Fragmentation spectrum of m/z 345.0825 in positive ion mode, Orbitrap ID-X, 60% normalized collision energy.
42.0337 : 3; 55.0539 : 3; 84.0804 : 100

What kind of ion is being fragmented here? [M+H]+. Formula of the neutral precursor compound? C18H17ClN2OS. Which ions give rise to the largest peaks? 84.0804 C5H10N+, 55.0539 C4H7+, 42.0337 C2H4N+. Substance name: 1-(2-chloro-10H-phenothiazin-10-yl)-2-(pyrrolidin-1-yl)ethanone. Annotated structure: O=C(CN1CCCC1)N1c2ccccc2Sc2ccc(Cl)cc21.
